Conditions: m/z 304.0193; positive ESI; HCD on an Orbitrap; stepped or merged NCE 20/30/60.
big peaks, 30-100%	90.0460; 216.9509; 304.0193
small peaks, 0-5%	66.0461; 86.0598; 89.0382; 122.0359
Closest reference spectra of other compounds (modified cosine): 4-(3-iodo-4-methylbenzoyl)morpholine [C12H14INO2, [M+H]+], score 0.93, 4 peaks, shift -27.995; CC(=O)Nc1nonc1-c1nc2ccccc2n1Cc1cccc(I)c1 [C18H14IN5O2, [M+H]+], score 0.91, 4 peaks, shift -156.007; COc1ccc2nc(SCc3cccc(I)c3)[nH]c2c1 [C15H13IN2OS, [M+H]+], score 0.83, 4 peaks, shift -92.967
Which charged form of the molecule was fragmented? [M+H]+
Formula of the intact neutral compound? C11H14INO
Deduce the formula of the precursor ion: C11H15INO+
Q: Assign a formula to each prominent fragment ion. 216.9509 C7H6I+; 90.0460 C7H6+; 89.0382 C7H5+
What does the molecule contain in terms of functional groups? tertiary amine, benzene ring, morpholine
Q: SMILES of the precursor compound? C(c1ccc(I)cc1)N1CCOCC1
Molecule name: 4-(4-Iodobenzyl)morpholine
